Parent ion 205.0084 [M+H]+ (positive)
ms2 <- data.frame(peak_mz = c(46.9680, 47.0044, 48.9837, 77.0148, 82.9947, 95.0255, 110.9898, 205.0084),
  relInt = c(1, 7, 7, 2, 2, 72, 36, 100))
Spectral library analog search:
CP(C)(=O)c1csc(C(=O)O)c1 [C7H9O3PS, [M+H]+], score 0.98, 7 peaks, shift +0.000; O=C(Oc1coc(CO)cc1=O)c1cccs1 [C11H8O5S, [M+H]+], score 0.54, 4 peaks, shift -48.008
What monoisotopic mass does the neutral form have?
204.0010
Formula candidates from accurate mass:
C8H9ClO2S (-0.3 ppm), C7H9O3PS (+0.6 ppm), C6H3ClF2N4 (-1.5 ppm), C6H5FN2O3S (+3.1 ppm), C4H7F3N2S2 (+4.2 ppm); 6 CHNOPSFCl formulas within 5 ppm
What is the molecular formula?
C7H9O3PS
Q: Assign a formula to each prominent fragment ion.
110.9898 C5H3OS+; 47.0044 CH4P+
Identify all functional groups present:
carboxylic acid, thiophene
Top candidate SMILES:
C(=O)(O)c1ccc(P(C)(C)=O)s1
Which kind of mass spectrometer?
Orbitrap ID-X
Which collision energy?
merged NCE 20/45/60
